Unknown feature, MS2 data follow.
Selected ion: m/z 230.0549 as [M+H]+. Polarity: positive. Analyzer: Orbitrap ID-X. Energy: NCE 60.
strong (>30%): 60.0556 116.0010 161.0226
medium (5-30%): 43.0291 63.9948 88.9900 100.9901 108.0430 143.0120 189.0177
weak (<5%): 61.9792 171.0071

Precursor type [M+H]+; M(neutral) = 230.0549 - 1.0073 = 229.0476 Da.
5 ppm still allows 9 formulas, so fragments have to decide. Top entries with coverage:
C6H7F4N3O2 +0.8 ppm, 84%
C6H16ClN3S2 +0.9 ppm, 40%
C6H8ClN7O -1.1 ppm, 96%
C9H9F2N3S -3.9 ppm, 46%
C11H7N3O3 -4.9 ppm, 56%
No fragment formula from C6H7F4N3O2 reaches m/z 108.0430, yet C6H8ClN7O explains it as C4H4N4+.
The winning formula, C6H8ClN7O, shows a -1.1 ppm deviation and RDBE 6.
Peak-by-peak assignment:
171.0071 C5H4ClN4O+, loss of CH5N3
143.0120 C4H4ClN4+, loss of C2H5N3O
108.0430 C4H4N4+, loss of C2H5ClN3O
60.0556 CH6N3+, loss of C5H3ClN4O
43.0291 CH3N2+, loss of C5H6ClN5O
Substructure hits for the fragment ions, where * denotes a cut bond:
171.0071 *C(=O)c1nc(Cl)c(N)nc1N
143.0120 *c1nc(Cl)c(N)nc1N
108.0430 *c1nc(*)c(N)nc1N
60.0556 *N=C(N)N
We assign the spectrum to Amiloride, formula C6H8ClN7O, SMILES NC(N)=NC(=O)c1nc(Cl)c(N)nc1N.
Class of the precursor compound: Pyrazines
